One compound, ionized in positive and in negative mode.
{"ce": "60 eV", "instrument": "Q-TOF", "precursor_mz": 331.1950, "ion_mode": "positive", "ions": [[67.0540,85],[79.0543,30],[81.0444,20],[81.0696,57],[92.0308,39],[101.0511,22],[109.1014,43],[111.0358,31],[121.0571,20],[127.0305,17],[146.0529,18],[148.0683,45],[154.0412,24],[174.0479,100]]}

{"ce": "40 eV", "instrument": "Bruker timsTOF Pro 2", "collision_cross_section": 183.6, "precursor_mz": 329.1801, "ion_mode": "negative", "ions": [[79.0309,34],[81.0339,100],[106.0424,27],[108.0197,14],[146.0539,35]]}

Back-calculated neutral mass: 330.1877 from 331.1950 as [M+H]+; 330.1874 from 329.1801 as [M-H]-.
- Molecular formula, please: C15H24F2N4O2
- Interpreted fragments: from the [M-H]- precursor, 146.0539 C5H6F2N3-, 108.0197 C4H2N3O-, 81.0339 C5H5O-
- Putative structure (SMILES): COCCC1(CNC(=O)Nc2cnn(CC(F)F)c2)CCCC1
